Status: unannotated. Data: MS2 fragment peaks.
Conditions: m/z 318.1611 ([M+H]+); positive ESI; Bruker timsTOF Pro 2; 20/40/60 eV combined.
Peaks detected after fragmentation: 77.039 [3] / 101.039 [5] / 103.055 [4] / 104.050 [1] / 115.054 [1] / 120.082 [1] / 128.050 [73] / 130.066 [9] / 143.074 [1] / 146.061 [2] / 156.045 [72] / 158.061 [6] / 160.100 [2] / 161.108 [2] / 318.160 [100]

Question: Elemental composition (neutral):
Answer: C20H19N3O
Question: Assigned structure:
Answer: O=C(c1cncc2ccccc12)N1CCN(c2ccccc2)CC1
Question: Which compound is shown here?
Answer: (isoquinolin-4-yl)(4-phenylpiperazin-1-yl)methanone
